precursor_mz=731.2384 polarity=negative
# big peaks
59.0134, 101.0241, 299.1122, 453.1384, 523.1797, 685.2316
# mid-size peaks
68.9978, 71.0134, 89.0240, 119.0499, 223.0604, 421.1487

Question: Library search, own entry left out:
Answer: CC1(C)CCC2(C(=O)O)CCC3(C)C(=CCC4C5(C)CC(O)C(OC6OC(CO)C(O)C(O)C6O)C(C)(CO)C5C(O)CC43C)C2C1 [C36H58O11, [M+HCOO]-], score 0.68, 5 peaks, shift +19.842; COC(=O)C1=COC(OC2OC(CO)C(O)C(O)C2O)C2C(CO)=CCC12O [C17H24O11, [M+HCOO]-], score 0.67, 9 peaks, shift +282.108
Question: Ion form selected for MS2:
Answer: [M+HCOO]-
Question: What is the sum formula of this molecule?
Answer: C31H42O17
Question: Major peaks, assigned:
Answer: 685.2316 C31H41O17-; 523.1797 C25H31O12-; 453.1384 C21H25O11-; 421.1487 C21H25O9-; 299.1122 C14H19O7-; 101.0241 C4H5O3-; 68.9978 C3HO2-; 59.0134 C2H3O2-
Question: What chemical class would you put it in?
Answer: Lipids and lipid-like molecules / Saccharolipids
Question: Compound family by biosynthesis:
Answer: Terpenoids > Monoterpenoids > Secoiridoid monoterpenoids
Question: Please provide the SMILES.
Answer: O(C1OC=C(C(=O)OC)C(CC(=O)OCC2OC(OCCc3ccc(O)cc3)C(O)C(O)C2O)C1=CC)C1OC(CO)C(O)C(O)C1O
Question: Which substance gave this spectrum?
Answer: Nuezhenide
Question: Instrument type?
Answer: Orbitrap ID-X
Question: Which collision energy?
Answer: stepped or merged NCE 15/20/60
